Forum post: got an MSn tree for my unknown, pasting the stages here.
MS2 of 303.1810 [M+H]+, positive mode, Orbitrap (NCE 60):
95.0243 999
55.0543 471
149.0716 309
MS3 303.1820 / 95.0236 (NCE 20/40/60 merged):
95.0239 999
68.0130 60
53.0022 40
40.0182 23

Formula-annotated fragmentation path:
C16H23N4O2+, minus C12H20N2O gives C4H3N2O+
{"formula": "C16H22N4O2", "smiles": "CN1CC2C(CCCN2C(=O)c2cnn(C3CCC3)c2)C1=O"}
